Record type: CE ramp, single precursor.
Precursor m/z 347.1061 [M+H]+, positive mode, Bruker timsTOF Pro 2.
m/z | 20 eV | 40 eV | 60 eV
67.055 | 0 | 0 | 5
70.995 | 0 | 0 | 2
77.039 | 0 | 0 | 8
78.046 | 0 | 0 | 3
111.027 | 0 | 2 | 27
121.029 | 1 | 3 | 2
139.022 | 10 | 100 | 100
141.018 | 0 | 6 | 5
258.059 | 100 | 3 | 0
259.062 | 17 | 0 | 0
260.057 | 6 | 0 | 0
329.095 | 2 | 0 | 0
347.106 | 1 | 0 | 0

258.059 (C14H12NO2S+) rules the low-energy spectrum, and 139.022 (C7H7OS+) rules the high-energy one.
Fragments	258.059 C14H12NO2S+; 139.022 C7H7OS+; 111.027 C6H7S+
Formula	C17H18N2O4S
Smiles	Cc1cc(C(=O)Nc2ccc(C(=O)NCCC(=O)O)cc2)c(C)s1
